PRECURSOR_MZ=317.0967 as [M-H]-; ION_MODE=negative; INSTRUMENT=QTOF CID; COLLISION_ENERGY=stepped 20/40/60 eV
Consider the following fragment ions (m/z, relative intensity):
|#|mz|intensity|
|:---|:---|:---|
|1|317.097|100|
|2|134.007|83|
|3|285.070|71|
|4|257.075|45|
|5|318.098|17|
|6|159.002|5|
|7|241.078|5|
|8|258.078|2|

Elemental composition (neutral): C16H18N2O3S
Write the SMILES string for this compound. COC(=O)C1(NC(=O)c2ccc3ncsc3c2)CCCCC1
Compound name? methyl 1-(1,3-benzothiazole-6-amido)cyclohexane-1-carboxylate
